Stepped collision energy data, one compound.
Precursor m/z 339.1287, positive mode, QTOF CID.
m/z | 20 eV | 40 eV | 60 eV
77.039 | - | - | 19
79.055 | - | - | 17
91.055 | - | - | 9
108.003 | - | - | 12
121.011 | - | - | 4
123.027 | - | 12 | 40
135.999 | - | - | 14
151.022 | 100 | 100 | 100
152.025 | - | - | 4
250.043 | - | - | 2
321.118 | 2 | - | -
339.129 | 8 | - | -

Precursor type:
[M+H]+
Annotate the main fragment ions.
151.022 C8H7OS+; 123.027 C7H7S+; 108.003 C6H4S+; 79.055 C6H7+; 77.039 C6H5+
Molecular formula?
C18H18N4OS
SMILES:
CCc1n[nH]c(-c2ccccc2NC(=O)c2ccccc2SC)n1
